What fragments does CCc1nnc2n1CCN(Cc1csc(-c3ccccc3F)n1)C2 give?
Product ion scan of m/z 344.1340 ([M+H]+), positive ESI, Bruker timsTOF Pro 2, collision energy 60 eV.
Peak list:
│ MZ │ rel. int. │
│ 70.9967 │ 46 │
│ 110.0721 │ 21 │
│ 122.0409 │ 100 │
│ 124.0878 │ 82 │
│ 137.0832 │ 76 │
│ 151.0984 │ 58 │
│ 152.1064 │ 42 │
│ 192.0288 │ 33 │
Collision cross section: 169.9
